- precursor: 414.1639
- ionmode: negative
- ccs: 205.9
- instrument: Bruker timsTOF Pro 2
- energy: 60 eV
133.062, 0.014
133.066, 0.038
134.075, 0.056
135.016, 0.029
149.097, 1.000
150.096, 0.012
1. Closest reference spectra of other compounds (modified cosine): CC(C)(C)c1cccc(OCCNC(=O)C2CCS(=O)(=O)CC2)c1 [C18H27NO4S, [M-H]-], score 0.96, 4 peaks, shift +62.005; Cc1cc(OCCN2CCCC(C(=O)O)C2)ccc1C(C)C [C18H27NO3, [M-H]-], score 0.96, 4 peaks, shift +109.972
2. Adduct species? [M+HCOO]-
3. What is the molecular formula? C18H22F3N3O2
4. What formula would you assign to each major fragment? 149.097 C10H13O-; 133.066 C9H9O-
5. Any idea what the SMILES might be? CC(C)(C)c1ccc(OCCNC(=O)Cn2ccc(C(F)(F)F)n2)cc1
